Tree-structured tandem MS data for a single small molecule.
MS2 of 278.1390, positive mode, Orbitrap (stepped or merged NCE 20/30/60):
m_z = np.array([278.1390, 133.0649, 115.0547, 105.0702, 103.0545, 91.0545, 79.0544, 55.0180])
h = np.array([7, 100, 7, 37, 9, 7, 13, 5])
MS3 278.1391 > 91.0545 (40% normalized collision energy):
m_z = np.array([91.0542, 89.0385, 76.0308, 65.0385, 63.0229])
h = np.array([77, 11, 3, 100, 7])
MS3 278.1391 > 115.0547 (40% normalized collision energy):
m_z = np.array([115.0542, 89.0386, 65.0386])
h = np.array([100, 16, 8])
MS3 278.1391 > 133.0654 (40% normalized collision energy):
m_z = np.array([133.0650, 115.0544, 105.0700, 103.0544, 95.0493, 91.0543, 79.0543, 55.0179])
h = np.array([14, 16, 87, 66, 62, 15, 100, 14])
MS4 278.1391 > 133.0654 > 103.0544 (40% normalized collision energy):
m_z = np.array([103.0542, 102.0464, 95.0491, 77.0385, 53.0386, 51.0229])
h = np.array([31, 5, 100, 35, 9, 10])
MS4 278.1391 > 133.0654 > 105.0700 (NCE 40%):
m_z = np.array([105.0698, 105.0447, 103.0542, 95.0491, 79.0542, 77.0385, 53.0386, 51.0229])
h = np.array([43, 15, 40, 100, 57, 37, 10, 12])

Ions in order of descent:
C15H20NO4+ -(C8H13NO4)-> C7H7+
C15H20NO4+ -(C6H13NO4)-> C9H7+
C15H20NO4+ -(C6H11NO3)-> C9H9O+ -(CH2O)-> C8H7+
C15H20NO4+ -(C6H11NO3)-> C9H9O+ -(CO)-> C8H9+
adduct	[M+H]+
formula	C15H19NO4
smiles	CCc1ccccc1C(=O)N1CCC(OC)(C(=O)O)C1
